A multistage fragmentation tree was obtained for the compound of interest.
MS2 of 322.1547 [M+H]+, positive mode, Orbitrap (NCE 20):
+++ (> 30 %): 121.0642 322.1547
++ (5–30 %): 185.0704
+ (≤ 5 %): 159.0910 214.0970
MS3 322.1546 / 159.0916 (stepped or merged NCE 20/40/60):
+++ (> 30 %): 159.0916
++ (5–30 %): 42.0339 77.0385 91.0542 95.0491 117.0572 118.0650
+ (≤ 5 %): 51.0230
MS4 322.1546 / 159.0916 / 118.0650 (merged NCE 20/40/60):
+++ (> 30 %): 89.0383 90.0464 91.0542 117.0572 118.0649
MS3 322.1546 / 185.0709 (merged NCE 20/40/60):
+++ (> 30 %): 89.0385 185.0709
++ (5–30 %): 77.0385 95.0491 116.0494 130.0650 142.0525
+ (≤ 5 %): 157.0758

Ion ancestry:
C19H20N3O2+, minus C9H9NO2 gives C10H11N2+, minus C2H3N gives C8H8N+
C19H20N3O2+, minus C8H11NO gives C11H9N2O+
FORMULA	C19H19N3O2
SMILES	COc1ccccc1CNC(=O)c1cc(C)nn1-c1ccccc1
